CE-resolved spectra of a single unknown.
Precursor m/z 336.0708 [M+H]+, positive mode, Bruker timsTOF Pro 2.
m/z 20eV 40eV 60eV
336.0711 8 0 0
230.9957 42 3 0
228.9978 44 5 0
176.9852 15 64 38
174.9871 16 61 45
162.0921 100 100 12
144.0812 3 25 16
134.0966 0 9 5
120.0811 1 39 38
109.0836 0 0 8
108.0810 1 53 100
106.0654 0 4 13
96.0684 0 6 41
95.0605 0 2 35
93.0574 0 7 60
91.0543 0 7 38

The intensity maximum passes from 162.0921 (C10H12NO+) at low energy to 108.0810 (C7H10N+) at high energy.
Based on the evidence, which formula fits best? C15H18BrN3O. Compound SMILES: Cc1ccc(NC(=O)CCn2nc(C)c(Br)c2C)cc1.
